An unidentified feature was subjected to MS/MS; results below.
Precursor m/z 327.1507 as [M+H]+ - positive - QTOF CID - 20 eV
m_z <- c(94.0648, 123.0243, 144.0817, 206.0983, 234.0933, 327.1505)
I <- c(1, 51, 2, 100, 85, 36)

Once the [M+H]+ adduct is accounted for, M = 327.1507 - 1.0073 = 326.1434 Da.
formula_candidates=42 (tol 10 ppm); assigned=C19H19FN2O2; error=+1.1 ppm; rdbe=11
With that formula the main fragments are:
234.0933 C13H13FNO2+, loss of C6H7N
206.0983 C12H13FNO+, loss of C7H7NO
123.0243 C7H4FO+, loss of C12H16N2O
Structure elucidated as c1cccc(C(=O)N2CCCC(C(=O)Nc3ccccc3)C2)c1F; its formula is C19H19FN2O2.
